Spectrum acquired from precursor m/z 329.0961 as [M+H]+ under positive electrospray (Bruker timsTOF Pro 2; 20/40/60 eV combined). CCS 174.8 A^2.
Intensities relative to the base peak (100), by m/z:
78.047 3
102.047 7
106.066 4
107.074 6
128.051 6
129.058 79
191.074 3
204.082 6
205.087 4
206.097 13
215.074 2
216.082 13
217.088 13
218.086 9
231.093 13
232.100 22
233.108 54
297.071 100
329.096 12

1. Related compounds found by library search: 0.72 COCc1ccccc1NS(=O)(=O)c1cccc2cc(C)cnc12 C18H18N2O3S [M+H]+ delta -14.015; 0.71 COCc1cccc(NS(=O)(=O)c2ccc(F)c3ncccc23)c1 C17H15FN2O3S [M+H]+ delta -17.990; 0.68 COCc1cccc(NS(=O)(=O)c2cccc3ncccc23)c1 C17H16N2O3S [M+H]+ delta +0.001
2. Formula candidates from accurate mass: C17H16N2O3S (+2.0 ppm), C12H16F4N2O2S (+6.0 ppm), C14H20N2O3S2 (-8.3 ppm); 79 CHNOPSFCl formulas within 10 ppm
3. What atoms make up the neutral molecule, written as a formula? C17H16N2O3S
4. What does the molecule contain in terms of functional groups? methoxy, aniline nitrogen, sulfonamide, benzene ring, pyridine
5. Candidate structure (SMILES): COCc1cccc(NS(=O)(=O)c2ccc3ncccc3c2)c1
6. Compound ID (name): N-[3-(methoxymethyl)phenyl]quinoline-6-sulfonamide
